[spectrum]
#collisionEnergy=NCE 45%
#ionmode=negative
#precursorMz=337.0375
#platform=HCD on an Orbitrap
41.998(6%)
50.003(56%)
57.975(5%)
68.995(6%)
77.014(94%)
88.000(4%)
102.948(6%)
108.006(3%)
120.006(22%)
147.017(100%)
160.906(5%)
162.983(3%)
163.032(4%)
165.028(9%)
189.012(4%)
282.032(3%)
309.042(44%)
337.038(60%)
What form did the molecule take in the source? [M-H]-. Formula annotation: C14H9F3N4OS. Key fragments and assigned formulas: 309.042 C13H8F3N4S-, 189.012 C9H5N2OS-, 147.017 C5H2F3N2-, 77.014 C4HN2-, 68.995 CF3-, 41.998 CNO-. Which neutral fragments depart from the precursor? CO (carbon monoxide) to 309.042. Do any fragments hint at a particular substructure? 41.998 = cyanate. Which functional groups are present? amide, benzene ring, thiazole, pyrimidine, trifluoromethyl. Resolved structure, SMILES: Cc1cccc2sc(NC(=O)c3nccc(C(F)(F)F)n3)nc12.
